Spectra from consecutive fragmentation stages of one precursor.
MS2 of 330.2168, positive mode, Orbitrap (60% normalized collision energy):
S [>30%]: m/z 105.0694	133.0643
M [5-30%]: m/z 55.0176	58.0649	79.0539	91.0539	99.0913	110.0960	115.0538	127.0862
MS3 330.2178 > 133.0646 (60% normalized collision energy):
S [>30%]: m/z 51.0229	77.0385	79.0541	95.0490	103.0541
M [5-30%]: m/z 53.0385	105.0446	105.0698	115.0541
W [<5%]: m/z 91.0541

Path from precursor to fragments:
C19H28N3O2+ -(C10H19N3O)-> C9H9O+
1. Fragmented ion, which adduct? [M+H]+
2. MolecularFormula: C19H27N3O2
3. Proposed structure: CCc1ccccc1C(=O)NC1CCN(C2CCN(C)C2=O)CC1
